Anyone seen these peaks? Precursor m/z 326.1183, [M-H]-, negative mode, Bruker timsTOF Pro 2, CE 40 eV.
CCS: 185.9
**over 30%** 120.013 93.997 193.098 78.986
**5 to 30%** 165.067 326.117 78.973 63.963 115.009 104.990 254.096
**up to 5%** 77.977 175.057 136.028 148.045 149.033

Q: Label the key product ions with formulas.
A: 193.098 C10H13N2O2-, 120.013 C3H6NO2S-, 93.997 CH4NO2S-
Q: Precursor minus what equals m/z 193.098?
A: C4H7NO2S
Q: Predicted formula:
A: C14H21N3O4S
Q: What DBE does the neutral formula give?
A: 6
Q: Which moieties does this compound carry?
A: ester, aniline nitrogen, sulfonamide, pyridine, piperidine
Q: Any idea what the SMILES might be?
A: CCOC(=O)c1ccc(N2CCC(NS(C)(=O)=O)CC2)nc1
